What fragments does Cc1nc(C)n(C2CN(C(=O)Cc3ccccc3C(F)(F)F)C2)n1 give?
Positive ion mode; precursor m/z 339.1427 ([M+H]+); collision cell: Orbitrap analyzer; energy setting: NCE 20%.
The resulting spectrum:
strong (>30%): 339.1427 [C16H18F3N4O+]
medium (5-30%): 56.0495 [C3H6N+] 98.0712 [C4H8N3+] 124.0870 [C6H10N3+] 154.0975
weak (<5%): 136.0870 [C7H10N3+]
